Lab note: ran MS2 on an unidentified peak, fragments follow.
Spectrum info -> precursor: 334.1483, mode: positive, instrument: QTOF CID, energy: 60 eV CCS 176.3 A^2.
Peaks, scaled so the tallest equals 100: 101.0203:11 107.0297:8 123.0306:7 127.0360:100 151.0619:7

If [M+H]+ is correct, the neutral compound is 334.1483 - 1.0073 = 333.1410 Da.
formula_candidates=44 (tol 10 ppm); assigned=C16H17F2N5O; error=+2.7 ppm; rdbe=10
What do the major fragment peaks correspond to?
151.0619 C6H7N4O+, loss of C10H11F2N
127.0360 C7H5F2+, loss of C9H13N5O
123.0306 C4H3N4O+, loss of C12H15F2N
Fragment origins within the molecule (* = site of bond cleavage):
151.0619 *C(=O)c1nc2n(n1)CCCN2
127.0360 *Cc1ccc(F)cc1F
Which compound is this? N-cyclopropyl-N-[(2,4-difluorophenyl)methyl]-4H,5H,6H,7H-[1,2,4]triazolo[1,5-a]pyrimidine-2-carboxamide, C16H17F2N5O, SMILES O=C(c1nc2n(n1)CCCN2)N(Cc1ccc(F)cc1F)C1CC1.
